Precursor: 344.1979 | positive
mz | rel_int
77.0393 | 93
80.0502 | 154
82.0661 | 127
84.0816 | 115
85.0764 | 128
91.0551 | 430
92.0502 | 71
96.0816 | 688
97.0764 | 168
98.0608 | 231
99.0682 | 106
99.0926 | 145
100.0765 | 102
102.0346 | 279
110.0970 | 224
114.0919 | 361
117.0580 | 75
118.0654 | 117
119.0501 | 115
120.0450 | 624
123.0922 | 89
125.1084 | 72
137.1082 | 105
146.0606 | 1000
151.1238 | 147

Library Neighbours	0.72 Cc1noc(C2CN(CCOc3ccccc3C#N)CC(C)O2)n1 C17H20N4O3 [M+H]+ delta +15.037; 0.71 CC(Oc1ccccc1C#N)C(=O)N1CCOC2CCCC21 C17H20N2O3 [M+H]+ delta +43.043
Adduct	[M+H]+
Candidate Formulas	C16H26FN3O4 (-0.3 ppm), C19H25N3O3 (+3.0 ppm), C17H27F2N3S (+3.6 ppm); 39 CHNOPSFCl formulas within 10 ppm
Formula	C19H25N3O3
Groups	amide, alcohol, tertiary amine, nitrile, benzene ring, piperazine
Smiles	CC(Oc1ccccc1C#N)C(=O)N1CCN(C2CCCC2O)CC1
Instrument	Bruker timsTOF Pro 2
Collision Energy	60 eV
Ccs	178.6
